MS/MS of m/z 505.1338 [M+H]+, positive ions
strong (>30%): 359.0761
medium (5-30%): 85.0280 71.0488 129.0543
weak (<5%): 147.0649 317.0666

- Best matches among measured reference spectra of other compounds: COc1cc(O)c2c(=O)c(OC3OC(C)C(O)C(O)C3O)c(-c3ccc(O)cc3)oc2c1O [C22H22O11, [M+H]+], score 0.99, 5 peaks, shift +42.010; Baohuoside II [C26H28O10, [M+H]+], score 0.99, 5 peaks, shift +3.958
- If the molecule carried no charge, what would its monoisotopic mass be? 504.1268
- Which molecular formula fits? C24H24O12
- Exercise: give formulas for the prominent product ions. 359.0761 C18H15O8+; 85.0280 C4H5O2+; 71.0488 C4H7O+
- Which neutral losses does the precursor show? C6H10O4 (an anhydro-deoxyhexose) to 359.0761
- Likely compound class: Phenylpropanoids and polyketides > Flavonoids > Flavonoid glycosides
- Suggested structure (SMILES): COc1cc(O)c2c(=O)c(OC3OC(C)C(O)C(O)C3O)c(-c3ccc(O)cc3)oc2c1OC(C)=O
- Which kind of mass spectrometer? Orbitrap ID-X
- Collision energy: NCE 20
